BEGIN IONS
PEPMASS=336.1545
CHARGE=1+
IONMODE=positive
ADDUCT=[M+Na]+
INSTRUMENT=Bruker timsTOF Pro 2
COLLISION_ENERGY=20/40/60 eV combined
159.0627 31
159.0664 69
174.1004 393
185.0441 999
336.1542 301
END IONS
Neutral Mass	313.1651
Formula	C15H19N7O
Rdbe	10
Groups	nitrile; urea; pyrazole
Smiles	CC(C)(C)c1ccc(NC(=O)Nc2ccn(CCC#N)n2)nn1
